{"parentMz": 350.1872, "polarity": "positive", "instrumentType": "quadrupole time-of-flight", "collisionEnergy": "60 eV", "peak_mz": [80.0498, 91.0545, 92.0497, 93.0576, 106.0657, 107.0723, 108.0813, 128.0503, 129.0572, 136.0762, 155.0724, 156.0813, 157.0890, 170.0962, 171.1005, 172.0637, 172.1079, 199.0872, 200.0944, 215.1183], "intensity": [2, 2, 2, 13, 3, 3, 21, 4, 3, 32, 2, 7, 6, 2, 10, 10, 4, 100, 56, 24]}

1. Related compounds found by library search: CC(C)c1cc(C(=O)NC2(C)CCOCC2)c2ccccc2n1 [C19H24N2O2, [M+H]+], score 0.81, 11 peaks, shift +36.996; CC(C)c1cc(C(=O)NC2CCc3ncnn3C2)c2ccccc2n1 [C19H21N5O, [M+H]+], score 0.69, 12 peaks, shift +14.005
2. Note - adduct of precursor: [M+H]+
3. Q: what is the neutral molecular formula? C21H23N3O2
4. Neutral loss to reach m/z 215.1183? C8H9NO
5. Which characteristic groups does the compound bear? amide, benzene ring, pyridine
6. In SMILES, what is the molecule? Cc1cc(C)c(CNC(=O)c2cc(C(C)C)nc3ccccc23)c(=O)[nH]1
7. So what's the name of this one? N-[(4,6-dimethyl-2-oxo-1,2-dihydropyridin-3-yl)methyl]-2-(propan-2-yl)quinoline-4-carboxamide
